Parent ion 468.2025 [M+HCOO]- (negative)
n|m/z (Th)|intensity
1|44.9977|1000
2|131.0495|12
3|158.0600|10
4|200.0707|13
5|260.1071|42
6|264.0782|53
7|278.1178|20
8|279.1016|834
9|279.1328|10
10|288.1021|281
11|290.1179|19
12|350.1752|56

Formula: C25H29NO5
Fragments: 350.1752 C22H24NO3-; 288.1021 C19H14NO2-; 279.1016 C18H15O3-; 264.0782 C17H12O3-
Smiles: c1(OC(C)C(=O)NCCCOC)cc(C)cc2oc(=O)c(Cc3ccccc3)c(C)c12
Instrument: Orbitrap ID-X
Collision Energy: NCE 60
